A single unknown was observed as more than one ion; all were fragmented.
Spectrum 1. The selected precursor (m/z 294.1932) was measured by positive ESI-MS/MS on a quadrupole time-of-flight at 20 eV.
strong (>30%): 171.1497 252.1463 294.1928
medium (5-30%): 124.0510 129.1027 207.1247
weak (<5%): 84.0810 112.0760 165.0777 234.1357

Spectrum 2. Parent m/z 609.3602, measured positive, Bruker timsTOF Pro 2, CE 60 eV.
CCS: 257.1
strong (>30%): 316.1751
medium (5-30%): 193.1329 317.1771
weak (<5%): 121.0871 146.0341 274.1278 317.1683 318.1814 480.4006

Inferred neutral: 293.1859 from 294.1932 as [M+H]+, 293.1855 from 609.3602 as [2M+Na]+
Formula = C14H23N5O2
Fragments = from the [2M+Na]+ precursor, 316.1751 C14H23N5NaO2+; 193.1329 C11H17N2O+
Smiles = Cc1n[nH]c(CC(=O)N2CC(N3CCOCC3)CC2C)n1
